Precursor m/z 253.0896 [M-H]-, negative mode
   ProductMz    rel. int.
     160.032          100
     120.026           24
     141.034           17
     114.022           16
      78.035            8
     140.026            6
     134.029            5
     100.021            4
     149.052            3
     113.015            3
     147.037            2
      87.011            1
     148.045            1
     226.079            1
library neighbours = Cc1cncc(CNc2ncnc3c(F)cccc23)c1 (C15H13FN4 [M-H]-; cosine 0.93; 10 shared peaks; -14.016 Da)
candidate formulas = C14H11FN4 (+0.4 ppm), C9H20ClN2O2P (+7.0 ppm), C10H19FO4S (-7.6 ppm), C8H13F3N4O2 (-8.6 ppm); 19 CHNOPSFCl formulas within 10 ppm
formula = C14H11FN4
precursor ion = C14H10FN4-
fragments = 160.032 C8H3FN3-; 149.052 C8H6FN2-; 141.034 C8H3N3-; 140.026 C8H2N3-; 78.035 C5H4N-
smiles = Fc1cccc2c(NCc3cccnc3)ncnc12
name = 8-fluoro-N-[(pyridin-3-yl)methyl]quinazolin-4-amine
instrument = Bruker timsTOF Pro 2
collision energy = 40 eV
ccs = 156.3
